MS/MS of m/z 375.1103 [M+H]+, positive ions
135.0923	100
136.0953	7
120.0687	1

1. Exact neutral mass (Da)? 374.1024
2. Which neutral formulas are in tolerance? C16H22O8S (-1.4 ppm), C15H17F3N4O2S (+1.6 ppm), C12H19ClN8O2S (-2.7 ppm), C15H29Cl2O2PS (+7.3 ppm), C10H20FN4O8P (+7.3 ppm); 142 CHNOPSFCl formulas within 10 ppm
3. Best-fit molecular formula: C15H17F3N4O2S
4. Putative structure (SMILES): CN(Cc1cn2c(n1)CCCC2)S(=O)(=O)c1ccc(C(F)(F)F)nc1
5. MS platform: Bruker timsTOF Pro 2
6. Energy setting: 40 eV
7. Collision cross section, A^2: 187.0
